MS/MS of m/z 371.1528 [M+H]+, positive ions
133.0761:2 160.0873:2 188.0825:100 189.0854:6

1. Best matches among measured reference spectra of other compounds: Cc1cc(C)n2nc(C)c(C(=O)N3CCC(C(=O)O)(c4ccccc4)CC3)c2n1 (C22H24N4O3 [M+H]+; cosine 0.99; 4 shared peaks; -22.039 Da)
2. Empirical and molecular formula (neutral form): C19H19FN4O3
3. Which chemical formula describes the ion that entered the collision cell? C19H20FN4O3+
4. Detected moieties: carboxylic acid; amide; benzene ring; pyrazole; pyrimidine; aryl fluoride
5. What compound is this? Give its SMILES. Cc1cc(C)n2nc(C)c(C(=O)NCC(C(=O)O)c3ccc(F)cc3)c2n1
6. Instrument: Bruker timsTOF Pro 2
7. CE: 40 eV
